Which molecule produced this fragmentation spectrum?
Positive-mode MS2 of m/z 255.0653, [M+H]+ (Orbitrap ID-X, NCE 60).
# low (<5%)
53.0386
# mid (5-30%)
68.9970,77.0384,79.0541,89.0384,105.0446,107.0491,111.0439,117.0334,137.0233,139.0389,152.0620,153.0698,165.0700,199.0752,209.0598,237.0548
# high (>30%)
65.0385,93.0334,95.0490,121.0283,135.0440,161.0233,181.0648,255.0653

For [M+H]+ the neutral molecule weighs 255.0653 - 1.0073 = 254.0580.
15 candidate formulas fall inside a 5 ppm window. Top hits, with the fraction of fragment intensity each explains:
C6H12FN4O4P 0.0 ppm, 98%
C15H10O4 +0.5 ppm, 98%
C10H11ClN4O2 +3.8 ppm, 72%
C12H11FO5 -4.0 ppm, 74%
C9H11N4O3P +4.5 ppm, 94%
Equal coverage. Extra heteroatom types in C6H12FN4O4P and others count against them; C15H10O4 stands (+0.5 ppm, RDBE 11).
Fragments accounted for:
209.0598 C14H9O2+, loss of CH2O2
111.0439 C6H7O2+, loss of C9H4O2
95.0490 C6H7O+, loss of C9H4O3
93.0334 C6H5O+, loss of C9H6O3
65.0385 C5H5+, loss of C10H6O4
Fragment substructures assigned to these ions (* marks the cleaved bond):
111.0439 *c1ccc(O)c(O)c1
Thus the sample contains 3',4'-Dihydroxyflavone (C15H10O4), drawn as O=c1cc(-c2ccc(O)c(O)c2)oc2ccccc12.
Based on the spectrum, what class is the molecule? Flavonoids
